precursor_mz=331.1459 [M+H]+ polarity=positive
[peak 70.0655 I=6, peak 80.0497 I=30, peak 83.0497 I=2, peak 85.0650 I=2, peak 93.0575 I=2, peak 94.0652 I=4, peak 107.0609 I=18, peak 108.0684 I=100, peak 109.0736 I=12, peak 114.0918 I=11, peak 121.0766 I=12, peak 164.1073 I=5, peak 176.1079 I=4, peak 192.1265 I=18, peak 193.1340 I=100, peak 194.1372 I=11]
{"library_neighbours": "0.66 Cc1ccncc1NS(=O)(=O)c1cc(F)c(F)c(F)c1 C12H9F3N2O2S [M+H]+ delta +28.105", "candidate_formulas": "C18H19FN2O3 (+2.0 ppm), C13H28ClO5P (+7.1 ppm), C15H20F6O (-9.7 ppm); 58 CHNOPSFCl formulas within 10 ppm", "formula": "C18H19FN2O3", "groups": "amide, phenol, benzene ring, pyridine, aryl fluoride", "smiles": "c1cnccc1CN(CC1CCCO1)C(=O)c1c(O)cccc1F", "instrument": "Bruker timsTOF Pro 2", "collision_energy": "40 eV", "ccs": "179.1"}
